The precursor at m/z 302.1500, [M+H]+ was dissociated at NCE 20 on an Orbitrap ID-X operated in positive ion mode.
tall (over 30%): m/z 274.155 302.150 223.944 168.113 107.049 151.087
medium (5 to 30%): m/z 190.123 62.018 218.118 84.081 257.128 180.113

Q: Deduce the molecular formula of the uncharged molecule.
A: C16H19N3O3
Q: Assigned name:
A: 1-[4-(5-AMINO-1,2-OXAZOL-3-YL)PIPERIDIN-1-YL]-2-PHENOXYETHAN-1-ONE
Q: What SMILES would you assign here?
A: C1(c2cc(N)on2)CCN(C(=O)COc2ccccc2)CC1
